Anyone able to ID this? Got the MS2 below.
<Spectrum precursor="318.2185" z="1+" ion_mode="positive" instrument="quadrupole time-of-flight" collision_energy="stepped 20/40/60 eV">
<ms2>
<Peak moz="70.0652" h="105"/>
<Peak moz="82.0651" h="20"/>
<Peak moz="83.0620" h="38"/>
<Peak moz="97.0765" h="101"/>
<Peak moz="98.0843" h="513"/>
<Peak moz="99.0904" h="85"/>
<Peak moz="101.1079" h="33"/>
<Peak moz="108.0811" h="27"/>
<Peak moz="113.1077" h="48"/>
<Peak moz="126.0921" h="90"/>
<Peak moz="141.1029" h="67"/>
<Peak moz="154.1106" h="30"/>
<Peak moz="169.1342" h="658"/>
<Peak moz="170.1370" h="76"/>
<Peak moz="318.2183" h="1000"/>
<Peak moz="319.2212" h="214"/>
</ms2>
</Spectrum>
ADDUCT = [M+H]+
PRECURSOR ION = C18H28N3O2+
FRAGMENTS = 169.1342 C9H17N2O+, 126.0921 C7H12NO+, 98.0843 C5H10N2+, 97.0765 C5H9N2+, 70.0652 C4H8N+
FORMULA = C18H27N3O2
GROUPS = amide, tertiary amine, benzene ring, piperazine
SMILES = CCc1cccc(NC(=O)CN2CCN(C3CCOC3)CC2)c1
